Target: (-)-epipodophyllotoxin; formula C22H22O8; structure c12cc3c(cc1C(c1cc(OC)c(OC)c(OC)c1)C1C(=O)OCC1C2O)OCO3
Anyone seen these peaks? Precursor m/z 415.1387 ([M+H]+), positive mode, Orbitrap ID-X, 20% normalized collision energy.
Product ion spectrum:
[119.0854, 4], [185.0597, 100] (C12H9O2+), [229.0498, 28] (C13H9O4+), [247.0598, 7] (C13H11O5+)
